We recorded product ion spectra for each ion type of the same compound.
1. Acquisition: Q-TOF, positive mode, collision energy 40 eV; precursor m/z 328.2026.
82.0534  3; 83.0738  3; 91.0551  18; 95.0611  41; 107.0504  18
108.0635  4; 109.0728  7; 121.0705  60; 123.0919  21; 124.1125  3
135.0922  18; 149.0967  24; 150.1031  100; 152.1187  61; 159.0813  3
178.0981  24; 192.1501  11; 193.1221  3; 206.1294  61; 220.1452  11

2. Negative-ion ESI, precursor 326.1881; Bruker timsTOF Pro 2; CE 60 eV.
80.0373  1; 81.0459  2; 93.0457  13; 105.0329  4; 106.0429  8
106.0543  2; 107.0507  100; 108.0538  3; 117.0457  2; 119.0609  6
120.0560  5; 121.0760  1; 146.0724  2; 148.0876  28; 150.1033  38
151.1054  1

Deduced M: 327.1953 from 328.2026 as [M+H]+, 327.1954 from 326.1881 as [M-H]-.
FORMULA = C19H25N3O2
FRAGMENTS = from the [M-H]- precursor, 150.1033 C8H12N3-, 148.0876 C8H10N3-, 107.0507 C7H7O-, 106.0429 C5H4N3-, 93.0457 C5H5N2-
SMILES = CCC(Oc1ccccc1C)C(=O)N1CCCC(c2ncc[nH]2)C1
